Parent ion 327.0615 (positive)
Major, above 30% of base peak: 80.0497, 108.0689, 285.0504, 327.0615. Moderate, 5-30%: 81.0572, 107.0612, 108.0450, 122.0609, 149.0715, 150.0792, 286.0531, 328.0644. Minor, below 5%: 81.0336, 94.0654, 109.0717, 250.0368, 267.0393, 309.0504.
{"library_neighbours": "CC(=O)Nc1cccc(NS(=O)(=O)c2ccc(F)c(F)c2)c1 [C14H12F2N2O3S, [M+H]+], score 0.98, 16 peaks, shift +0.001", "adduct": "[M+H]+", "formula": "C14H12F2N2O3S", "smiles": "CC(=O)Nc1cccc(NS(=O)(=O)c2cc(F)cc(F)c2)c1", "instrument": "Bruker timsTOF Pro 2", "collision_energy": "stepped 20/40/60 eV", "ccs": "170.9"}
